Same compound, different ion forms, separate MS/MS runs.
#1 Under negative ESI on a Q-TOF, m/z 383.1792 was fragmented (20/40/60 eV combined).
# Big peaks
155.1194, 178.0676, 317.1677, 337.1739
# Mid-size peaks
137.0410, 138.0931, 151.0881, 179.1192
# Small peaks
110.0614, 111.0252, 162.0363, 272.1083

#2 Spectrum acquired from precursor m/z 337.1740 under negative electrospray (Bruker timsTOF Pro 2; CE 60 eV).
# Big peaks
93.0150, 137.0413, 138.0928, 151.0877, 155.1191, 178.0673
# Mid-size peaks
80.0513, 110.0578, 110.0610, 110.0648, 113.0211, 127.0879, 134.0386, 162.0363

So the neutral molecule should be 338.1810 from 383.1792 as [M+HCOO]-; 338.1813 from 337.1740 as [M-H]-.
FORMULA	C18H24F2N2O2
FRAGMENTS	from the [M+HCOO]- precursor, 337.1739 C18H23F2N2O2-; 179.1192 C10H15N2O-; 178.0676 C10H9FNO-; 155.1194 C8H15N2O-; 151.0881 C8H11N2O-
SMILES	CCNC(=O)C1(NC(=O)CC(C)c2ccc(F)cc2F)CCCC1
NAME	1-[3-(2,4-difluorophenyl)butanamido]-N-ethylcyclopentane-1-carboxamide
